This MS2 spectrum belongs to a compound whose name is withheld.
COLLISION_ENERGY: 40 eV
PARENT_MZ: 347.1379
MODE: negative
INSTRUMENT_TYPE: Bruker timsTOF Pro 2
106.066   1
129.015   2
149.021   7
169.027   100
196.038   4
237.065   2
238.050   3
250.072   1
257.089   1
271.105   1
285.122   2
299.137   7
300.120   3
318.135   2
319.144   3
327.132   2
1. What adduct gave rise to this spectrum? [M-H]-
2. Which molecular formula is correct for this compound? C19H19F3N2O
3. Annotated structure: N#CC1(CC(=O)NCC#Cc2ccc(C(F)(F)F)cc2)CCCCC1
